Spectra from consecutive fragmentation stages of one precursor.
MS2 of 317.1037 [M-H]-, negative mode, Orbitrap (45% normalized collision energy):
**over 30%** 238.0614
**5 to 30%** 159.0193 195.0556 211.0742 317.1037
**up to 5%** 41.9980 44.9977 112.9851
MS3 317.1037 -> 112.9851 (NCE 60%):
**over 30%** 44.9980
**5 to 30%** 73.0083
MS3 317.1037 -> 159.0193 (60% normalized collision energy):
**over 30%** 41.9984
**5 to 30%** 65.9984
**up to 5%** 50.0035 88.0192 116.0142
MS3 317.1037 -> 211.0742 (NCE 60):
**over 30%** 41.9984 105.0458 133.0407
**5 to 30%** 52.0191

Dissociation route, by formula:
C18H13N4O2- -(C10H10N2)-> C8H3N2O2-
C18H13N4O2- -(C6H4NO)-> C12H9N3O-
{"formula": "C18H14N4O2", "smiles": "O=C(Nc1ccccc1NC(=O)c1cccnc1)c1cccnc1"}
